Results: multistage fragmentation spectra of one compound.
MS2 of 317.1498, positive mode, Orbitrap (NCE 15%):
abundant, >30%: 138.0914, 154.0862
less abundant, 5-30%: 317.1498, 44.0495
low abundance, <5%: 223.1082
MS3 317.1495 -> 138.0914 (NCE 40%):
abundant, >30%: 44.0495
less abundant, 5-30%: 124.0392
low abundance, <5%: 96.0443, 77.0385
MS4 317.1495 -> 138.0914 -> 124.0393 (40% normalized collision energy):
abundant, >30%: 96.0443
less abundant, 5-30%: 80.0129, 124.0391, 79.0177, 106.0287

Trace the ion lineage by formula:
C17H21N2O4+ -(C9H9NO3)-> C8H12NO+
1. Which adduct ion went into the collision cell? [M+H]+
2. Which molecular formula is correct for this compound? C17H20N2O4
3. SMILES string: COc1ccc(NC(=O)NCCOc2ccccc2)c(OC)c1
